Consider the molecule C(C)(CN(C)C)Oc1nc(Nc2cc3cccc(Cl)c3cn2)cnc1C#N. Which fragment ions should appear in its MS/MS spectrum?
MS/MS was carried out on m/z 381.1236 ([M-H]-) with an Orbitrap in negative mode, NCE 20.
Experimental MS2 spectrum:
HIGH (above 30% of base peak): 381.1223 [C19H18ClN6O-]
MID (5-30%): 296.0335 [C14H7ClN5O-]
LOW (below 5%): 138.0558 / 269.0701 / 294.0183 [C14H5ClN5O-]
